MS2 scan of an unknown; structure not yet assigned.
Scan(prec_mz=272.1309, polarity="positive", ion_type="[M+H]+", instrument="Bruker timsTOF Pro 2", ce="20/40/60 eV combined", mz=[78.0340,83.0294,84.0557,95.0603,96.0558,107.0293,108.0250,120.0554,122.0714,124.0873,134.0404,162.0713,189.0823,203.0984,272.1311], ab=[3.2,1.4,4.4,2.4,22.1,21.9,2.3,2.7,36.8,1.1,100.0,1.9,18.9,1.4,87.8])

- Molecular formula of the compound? C14H14FN5
- Identify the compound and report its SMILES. N#Cc1ccc(F)c(CNC2CCc3ncnn3C2)c1
- Annotated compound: 4-fluoro-3-[({5H,6H,7H,8H-[1,2,4]triazolo[1,5-a]pyridin-6-yl}amino)methyl]benzonitrile
